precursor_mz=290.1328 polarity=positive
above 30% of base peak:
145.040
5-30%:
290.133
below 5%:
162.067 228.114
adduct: [M+H]+
formula: C15H19N3OS
precursor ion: C15H20N3OS+
smiles: S(CC)C1CCC(NC(=O)c2ccc3[nH]cnc3c2)C1
instrument: Bruker timsTOF Pro 2
collision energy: 20 eV
ccs: 179.0
